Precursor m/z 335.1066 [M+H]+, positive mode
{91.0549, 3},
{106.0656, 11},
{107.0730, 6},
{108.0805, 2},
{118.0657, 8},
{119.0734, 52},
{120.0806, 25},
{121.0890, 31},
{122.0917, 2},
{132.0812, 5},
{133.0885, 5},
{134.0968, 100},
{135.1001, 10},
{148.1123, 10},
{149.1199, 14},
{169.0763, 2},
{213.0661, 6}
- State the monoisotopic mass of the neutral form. 334.0987
- Formulas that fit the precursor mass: C10H17F3N2O7 (+1.6 ppm), C16H18N2O4S (+1.8 ppm), C16H18F4OS (-6.4 ppm); 88 CHNOPSFCl formulas within 10 ppm
- Suggest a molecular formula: C16H18N2O4S
- Which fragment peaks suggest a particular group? 91.0549 = benzyl/tropylium
- Ring/double-bond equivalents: 9
- SMILES: CC(C)c1cccc(N(C)S(=O)(=O)c2cc(C(=O)O)ccn2)c1
- Name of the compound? 2-{methyl[3-(propan-2-yl)phenyl]sulfamoyl}pyridine-4-carboxylic acid
- MS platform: Bruker timsTOF Pro 2
- Energy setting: 60 eV
- CCS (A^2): 177.9
